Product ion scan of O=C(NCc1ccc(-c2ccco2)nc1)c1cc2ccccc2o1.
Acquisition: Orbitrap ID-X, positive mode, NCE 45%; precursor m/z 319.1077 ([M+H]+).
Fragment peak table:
large (30-100%): [158.0599 / 319.1075]
medium (5-30%): [130.0651 / 145.0283 / 301.0971]
small (0-5%): [122.0837 / 148.1120]
